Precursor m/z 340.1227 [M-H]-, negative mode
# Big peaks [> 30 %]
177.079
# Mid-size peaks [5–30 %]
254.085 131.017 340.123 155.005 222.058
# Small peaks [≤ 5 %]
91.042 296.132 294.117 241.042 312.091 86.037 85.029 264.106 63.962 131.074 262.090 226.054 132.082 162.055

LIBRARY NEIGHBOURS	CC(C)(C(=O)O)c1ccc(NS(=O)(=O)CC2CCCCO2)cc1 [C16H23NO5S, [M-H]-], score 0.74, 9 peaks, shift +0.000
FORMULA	C16H23NO5S
NAME	2-{4-[(1-methoxycyclobutyl)methanesulfonamido]phenyl}-2-methylpropanoic acid
SMILES	COC1(CS(=O)(=O)Nc2ccc(C(C)(C)C(=O)O)cc2)CCC1
INSTRUMENT	Bruker timsTOF Pro 2
COLLISION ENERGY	40 eV
CCS	182.7
